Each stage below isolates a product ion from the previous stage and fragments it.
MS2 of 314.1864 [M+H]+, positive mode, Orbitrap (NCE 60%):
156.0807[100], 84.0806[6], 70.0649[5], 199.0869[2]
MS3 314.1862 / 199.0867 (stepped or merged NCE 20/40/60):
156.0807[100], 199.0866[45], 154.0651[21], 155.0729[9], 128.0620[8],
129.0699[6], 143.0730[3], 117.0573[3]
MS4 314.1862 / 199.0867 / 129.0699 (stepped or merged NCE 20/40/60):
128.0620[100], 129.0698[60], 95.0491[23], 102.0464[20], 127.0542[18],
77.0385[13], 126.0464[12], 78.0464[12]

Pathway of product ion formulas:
C18H24N3O2+, minus C6H13NO gives C12H11N2O+
What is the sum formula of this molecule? C18H23N3O2. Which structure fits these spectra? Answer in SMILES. COC1CCN(C(=O)NCCc2cccc3cccnc23)CC1.
